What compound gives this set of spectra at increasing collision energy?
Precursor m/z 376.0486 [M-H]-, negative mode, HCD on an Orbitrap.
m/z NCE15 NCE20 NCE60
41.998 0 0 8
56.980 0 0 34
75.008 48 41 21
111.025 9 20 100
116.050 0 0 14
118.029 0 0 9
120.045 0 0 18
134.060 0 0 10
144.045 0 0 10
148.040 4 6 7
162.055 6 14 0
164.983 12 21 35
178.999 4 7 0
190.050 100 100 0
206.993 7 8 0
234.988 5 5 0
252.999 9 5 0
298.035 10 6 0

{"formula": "C18H16FNO3S2", "smiles": "O=C(COc1ccccc1F)NCC(O)c1ccc(-c2cccs2)s1"}
